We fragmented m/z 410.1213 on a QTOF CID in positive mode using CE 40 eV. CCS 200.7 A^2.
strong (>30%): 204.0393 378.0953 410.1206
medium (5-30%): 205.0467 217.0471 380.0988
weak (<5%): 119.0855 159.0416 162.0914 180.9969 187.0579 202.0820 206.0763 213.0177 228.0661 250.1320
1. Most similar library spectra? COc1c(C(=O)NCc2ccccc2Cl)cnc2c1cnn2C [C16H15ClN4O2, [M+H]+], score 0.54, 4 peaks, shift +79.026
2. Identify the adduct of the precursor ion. [M+Na]+
3. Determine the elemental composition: C20H21NO7
4. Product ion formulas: 378.0953 C19H17NNaO6+, 217.0471 C10H10NaO4+, 204.0393 C9H9NaO4+
5. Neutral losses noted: CH4O (methanol) to 378.0953
6. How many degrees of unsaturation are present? 11
7. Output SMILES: COC(=O)c1ccc(OC)cc1OCC(=O)Nc1ccc2c(c1)OCCCO2
